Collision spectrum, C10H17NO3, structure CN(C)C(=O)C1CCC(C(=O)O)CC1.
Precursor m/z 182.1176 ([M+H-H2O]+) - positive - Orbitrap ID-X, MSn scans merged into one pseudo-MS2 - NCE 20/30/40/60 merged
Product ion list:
72.0442 999 C3H6NO+
154.1225 769 C9H16NO+
182.1176 421 C10H16NO2+
81.0697 69 C6H9+
79.0541 32 C6H7+
